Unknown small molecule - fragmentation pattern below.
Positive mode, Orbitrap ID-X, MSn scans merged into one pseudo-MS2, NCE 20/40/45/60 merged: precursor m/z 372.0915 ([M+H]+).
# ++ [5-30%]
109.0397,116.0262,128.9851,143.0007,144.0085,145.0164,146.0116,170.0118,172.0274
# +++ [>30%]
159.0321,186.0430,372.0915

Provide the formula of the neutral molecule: C16H16ClF2N3O3
Notes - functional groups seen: methoxy, benzene ring, morpholine, pyrimidine, aryl chloride
Suggested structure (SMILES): COc1ncc(Cl)c(N2CCOC(c3ccc(OC(F)F)cc3)C2)n1
